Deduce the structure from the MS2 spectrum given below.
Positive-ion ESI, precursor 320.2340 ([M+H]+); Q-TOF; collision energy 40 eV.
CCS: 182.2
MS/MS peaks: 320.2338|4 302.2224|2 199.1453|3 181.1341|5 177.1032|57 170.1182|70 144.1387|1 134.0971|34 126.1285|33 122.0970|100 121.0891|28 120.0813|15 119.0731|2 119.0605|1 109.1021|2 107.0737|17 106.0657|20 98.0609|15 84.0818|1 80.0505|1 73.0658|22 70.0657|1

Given [M+H]+, one obtains M = 320.2340 - 1.0073 = 319.2267 Da.
Considering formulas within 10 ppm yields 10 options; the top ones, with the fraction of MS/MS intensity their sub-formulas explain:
C11H29N9S +0.2 ppm, 43%
C18H29N3O2 +2.3 ppm, 94%
C11H26FN9O +7.2 ppm, 48%
C13H27F2N7 -9.0 ppm, 43%
C16H28F3N3 +10.0 ppm, 42%
m/z 199.1453: C10H19N2O2+ (C18H29N3O2); unassigned (C11H26FN9O).
Most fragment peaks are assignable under C18H29N3O2, so it is kept (+2.3 ppm, RDBE 6).
Explained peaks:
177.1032 C10H13N2O+, loss of C8H17NO
170.1182 C9H16NO2+, loss of C9H14N2
134.0971 C9H12N+, loss of C9H18N2O2
126.1285 C8H16N+, loss of C10H14N2O2
122.0970 C8H12N+, loss of C10H18N2O2
Answer: 2,2,6,6-tetramethyl-N-[2-methyl-2-(pyridin-4-yl)propyl]morpholine-4-carboxamide; C18H29N3O2; CC1(C)CN(C(=O)NCC(C)(C)c2ccncc2)CC(C)(C)O1
